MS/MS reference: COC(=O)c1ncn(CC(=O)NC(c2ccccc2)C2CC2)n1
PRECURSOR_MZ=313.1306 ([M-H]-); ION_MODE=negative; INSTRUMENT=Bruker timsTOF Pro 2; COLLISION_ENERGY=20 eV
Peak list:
+++, over 30%: [140.047 [C5H6N3O2-]	313.132 [C16H17N4O3-]]
++, 5 to 30%: [80.025 [C3H2N3-]	108.021 [C4H2N3O-]	112.054 [C4H6N3O-]	126.031 [C4H4N3O2-]	157.056	172.077 [C11H10NO-]]
+, up to 5%: [172.072]
CCS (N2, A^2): 191.2
